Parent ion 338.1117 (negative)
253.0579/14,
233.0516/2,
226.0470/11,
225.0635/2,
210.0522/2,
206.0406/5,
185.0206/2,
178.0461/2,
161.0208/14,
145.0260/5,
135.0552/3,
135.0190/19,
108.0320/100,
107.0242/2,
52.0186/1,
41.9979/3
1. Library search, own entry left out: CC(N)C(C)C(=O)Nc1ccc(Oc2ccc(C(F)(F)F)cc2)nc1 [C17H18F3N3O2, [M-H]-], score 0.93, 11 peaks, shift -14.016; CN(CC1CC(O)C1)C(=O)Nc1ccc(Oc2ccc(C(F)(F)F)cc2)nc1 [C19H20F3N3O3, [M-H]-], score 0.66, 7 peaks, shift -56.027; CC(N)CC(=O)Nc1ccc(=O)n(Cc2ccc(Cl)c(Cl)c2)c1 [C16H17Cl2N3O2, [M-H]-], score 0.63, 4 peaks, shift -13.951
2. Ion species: [M-H]-
3. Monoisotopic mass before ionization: 339.1195
4. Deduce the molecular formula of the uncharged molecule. C16H16F3N3O2
5. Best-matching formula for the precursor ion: C16H15F3N3O2-
6. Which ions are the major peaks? 145.0260 C7H4F3-; 135.0190 C6H3N2O2-; 108.0320 C5H4N2O-
7. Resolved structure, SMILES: CC(N)CC(=O)Nc1ccc(Oc2ccc(C(F)(F)F)cc2)nc1
8. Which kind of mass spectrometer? Orbitrap ID-X
9. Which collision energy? NCE 60
